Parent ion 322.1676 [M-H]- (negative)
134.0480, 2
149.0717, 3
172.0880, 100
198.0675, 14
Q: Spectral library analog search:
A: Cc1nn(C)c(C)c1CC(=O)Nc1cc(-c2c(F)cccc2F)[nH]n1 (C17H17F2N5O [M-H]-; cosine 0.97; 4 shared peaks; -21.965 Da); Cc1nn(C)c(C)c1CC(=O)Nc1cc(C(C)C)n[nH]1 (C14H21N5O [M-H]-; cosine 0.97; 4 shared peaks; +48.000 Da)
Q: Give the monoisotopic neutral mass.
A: 323.1746
Q: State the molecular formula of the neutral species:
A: C18H21N5O
Q: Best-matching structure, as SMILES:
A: Cc1ccccc1-c1cc(NC(=O)Cc2c(C)nn(C)c2C)[nH]n1
Q: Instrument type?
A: Bruker timsTOF Pro 2
Q: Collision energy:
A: 40 eV
Q: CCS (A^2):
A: 189.2
